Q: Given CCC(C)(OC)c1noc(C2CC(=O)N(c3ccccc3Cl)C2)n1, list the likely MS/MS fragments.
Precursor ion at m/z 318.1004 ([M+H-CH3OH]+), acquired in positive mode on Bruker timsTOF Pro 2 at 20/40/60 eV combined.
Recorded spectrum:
Abundant, >30% | 140.027 / 194.037 / 130.066 / 138.012
Less abundant, 5-30% | 111.000 / 77.039
CCS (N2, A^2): 174.1
